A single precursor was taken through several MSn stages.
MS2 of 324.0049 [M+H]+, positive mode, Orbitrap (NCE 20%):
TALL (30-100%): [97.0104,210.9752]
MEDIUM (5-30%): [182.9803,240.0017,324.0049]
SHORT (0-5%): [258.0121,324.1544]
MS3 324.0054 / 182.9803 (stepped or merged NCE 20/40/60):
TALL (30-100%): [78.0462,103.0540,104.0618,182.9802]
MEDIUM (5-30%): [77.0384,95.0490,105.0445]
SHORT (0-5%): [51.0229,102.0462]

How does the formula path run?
C14H15BrNOS+, minus C6H7NOS gives C8H8Br+
Which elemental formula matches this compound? C14H14BrNOS. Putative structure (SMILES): O=C(CCc1ccccc1Br)NCc1ccsc1.
